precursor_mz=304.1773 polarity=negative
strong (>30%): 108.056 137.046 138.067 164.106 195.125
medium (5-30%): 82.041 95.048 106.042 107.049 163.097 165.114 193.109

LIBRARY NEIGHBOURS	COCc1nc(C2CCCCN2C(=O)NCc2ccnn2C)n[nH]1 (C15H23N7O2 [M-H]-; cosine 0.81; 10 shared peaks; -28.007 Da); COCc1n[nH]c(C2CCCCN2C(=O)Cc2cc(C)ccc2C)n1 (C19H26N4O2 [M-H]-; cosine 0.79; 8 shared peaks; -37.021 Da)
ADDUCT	[M-H]-
CANDIDATE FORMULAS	C15H31NOS2 (-0.4 ppm), C10H24ClN9 (+0.8 ppm), C15H23N5O2 (-2.0 ppm); 10 CHNOPSFCl formulas within 10 ppm
FORMULA	C15H23N5O2
SMILES	COCc1n[nH]c(C2CCCCN2Cc2c(C)noc2C)n1
NAME	1-[(3,5-dimethyl-1,2-oxazol-4-yl)methyl]-2-[3-(methoxymethyl)-1H-1,2,4-triazol-5-yl]piperidine
INSTRUMENT	Bruker timsTOF Pro 2
COLLISION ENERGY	60 eV
CCS	174.3
